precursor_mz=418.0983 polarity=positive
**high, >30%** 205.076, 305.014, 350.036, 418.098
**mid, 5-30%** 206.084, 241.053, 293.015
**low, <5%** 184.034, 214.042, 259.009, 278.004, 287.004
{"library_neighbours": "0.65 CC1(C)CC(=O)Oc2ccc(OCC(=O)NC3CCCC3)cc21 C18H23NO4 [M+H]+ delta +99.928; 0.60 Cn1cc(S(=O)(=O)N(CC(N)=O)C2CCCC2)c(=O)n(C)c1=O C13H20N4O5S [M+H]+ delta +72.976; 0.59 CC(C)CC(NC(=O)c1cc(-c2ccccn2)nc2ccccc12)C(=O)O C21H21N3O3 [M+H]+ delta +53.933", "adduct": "[M+H]+", "candidate_formulas": "C13H19F3N3O7P (-0.6 ppm), C23H16ClF4N (+0.7 ppm), C20H20ClN3O3S (-0.9 ppm), C15H20ClF4N3O2S (+2.2 ppm); 113 CHNOPSFCl formulas within 5 ppm", "formula": "C20H20ClN3O3S", "groups": "amide, sulfonamide, benzene ring, aryl chloride", "smiles": "O=C(CN1N=C(c2ccccc2)c2cc(Cl)ccc2S1(=O)=O)NC1CCCC1", "instrument": "Orbitrap ID-X", "collision_energy": "NCE 20/30/60 merged"}
